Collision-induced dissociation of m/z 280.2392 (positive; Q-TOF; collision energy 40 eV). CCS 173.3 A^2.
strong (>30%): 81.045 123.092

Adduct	[M+H]+
Neutral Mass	279.2311
Candidate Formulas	C13H30FN3O2 (-1.0 ppm), C16H29N3O (+3.1 ppm), C9H26FN9 (+8.6 ppm)
Formula	C16H29N3O
Fragments	123.092 C7H11N2+; 81.045 C4H5N2+
Smiles	CC(C)n1cc(CNCC2CCOC2C(C)(C)C)cn1
